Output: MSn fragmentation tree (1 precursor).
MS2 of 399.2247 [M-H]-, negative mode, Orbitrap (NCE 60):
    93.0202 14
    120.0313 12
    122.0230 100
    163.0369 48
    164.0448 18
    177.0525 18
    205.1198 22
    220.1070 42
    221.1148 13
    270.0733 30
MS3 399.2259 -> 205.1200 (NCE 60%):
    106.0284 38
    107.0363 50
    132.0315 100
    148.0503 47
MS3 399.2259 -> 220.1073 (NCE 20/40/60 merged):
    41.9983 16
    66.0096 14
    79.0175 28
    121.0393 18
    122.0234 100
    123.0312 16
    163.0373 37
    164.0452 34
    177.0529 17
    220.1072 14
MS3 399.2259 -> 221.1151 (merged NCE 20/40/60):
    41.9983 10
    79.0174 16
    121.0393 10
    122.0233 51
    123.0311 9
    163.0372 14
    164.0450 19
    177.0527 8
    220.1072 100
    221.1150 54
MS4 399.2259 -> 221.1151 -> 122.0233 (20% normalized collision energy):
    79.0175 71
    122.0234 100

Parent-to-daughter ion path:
C19H27N8O2- -(C10H14N2O2)-> C9H13N6-
C19H27N8O2- -(C10H15N2O)-> C9H12N6O-
C19H27N8O2- -(C10H14N2O)-> C9H13N6O-
1. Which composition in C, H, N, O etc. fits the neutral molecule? C19H28N8O2
2. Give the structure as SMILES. CCCCNc1nc(N)c2[nH]c(=O)n(Cc3ccc(OCCN(C)C)nc3)c2n1
